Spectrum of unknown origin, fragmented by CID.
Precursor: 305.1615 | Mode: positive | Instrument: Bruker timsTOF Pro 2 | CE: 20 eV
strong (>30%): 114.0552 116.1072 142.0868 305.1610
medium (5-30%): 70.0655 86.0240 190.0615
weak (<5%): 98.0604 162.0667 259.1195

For [M+H]+ the neutral molecule weighs 305.1615 - 1.0073 = 304.1542.
Even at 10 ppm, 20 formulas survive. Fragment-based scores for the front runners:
C15H20N4O3 +2.2 ppm, 100%
C13H25N2O4P -3.2 ppm, 100%
C14H25ClN2O3 -3.8 ppm, 100%
Coverage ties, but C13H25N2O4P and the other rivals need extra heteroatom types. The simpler C15H20N4O3 is right (+2.2 ppm; RDBE 8).
Formulas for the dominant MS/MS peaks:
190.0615 C9H8N3O2+, loss of C6H13NO
142.0868 C7H12NO2+, loss of C8H9N3O
116.1072 C6H14NO+, loss of C9H7N3O2
114.0552 C5H8NO2+, loss of C10H13N3O
70.0655 C4H8N+, loss of C11H13N3O3; pyrrolinium (proline/pyrrolidine immonium)
Pretty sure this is CCOC1CCN(C(=O)Nc2cn(C)nc2-c2ccco2)C1 - formula checks out as C15H20N4O3.
